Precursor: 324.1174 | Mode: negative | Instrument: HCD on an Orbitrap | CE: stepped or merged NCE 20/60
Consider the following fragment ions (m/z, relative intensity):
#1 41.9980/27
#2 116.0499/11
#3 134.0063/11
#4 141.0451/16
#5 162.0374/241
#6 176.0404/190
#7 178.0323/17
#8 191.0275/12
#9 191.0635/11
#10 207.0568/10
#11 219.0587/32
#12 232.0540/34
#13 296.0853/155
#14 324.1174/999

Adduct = [M-H]-
Formula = C18H19N3OS
Smiles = Cn1c(NCc2ccccc2)nc2sc3c(c2c1=O)CCCC3
